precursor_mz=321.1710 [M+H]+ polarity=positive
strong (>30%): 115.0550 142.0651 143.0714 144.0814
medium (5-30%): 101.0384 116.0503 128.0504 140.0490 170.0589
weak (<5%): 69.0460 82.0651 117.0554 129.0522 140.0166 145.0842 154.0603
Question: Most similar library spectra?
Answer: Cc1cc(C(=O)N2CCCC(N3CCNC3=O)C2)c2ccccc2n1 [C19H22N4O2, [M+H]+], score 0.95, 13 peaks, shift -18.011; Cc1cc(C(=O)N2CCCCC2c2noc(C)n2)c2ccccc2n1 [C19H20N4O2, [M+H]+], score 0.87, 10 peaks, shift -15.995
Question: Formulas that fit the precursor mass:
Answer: C19H20N4O (0.0 ppm), C15H25FO6 (+0.6 ppm), C11H24N6O3S (+2.1 ppm), C12H17FN10 (+4.9 ppm); 30 CHNOPSFCl formulas within 10 ppm
Question: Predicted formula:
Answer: C19H20N4O
Question: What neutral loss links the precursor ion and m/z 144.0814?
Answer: C9H11N3O
Question: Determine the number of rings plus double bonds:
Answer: 12
Question: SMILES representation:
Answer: Cc1cc(C(=O)N2CCC(n3ccnc3)CC2)c2ccccc2n1
Question: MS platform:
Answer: Bruker timsTOF Pro 2
Question: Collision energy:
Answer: 60 eV
Question: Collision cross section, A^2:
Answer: 175.6
